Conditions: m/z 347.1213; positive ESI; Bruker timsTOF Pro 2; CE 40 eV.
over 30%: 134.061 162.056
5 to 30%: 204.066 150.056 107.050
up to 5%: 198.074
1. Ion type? [M+H]+
2. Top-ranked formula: C18H16F2N2O3
3. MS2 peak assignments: 204.066 C11H10NO3+, 198.074 C10H10F2NO+, 134.061 C8H8NO+
4. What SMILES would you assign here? c1ccc(F)c(N(C)C(=O)CCN2C(=O)COc3ccccc32)c1F
